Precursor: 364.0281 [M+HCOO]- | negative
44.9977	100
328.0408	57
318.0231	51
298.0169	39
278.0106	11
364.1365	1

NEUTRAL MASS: 319.0312
FORMULA: C13H12F3NOS2
FRAGMENTS: 318.0231 C13H11F3NOS2-, 298.0169 C13H10F2NOS2-
RDBE: 7
SMILES: O=C(CCC(F)(F)F)NCc1cc(-c2ccsc2)cs1
INSTRUMENT: Orbitrap ID-X
COLLISION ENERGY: NCE 15%
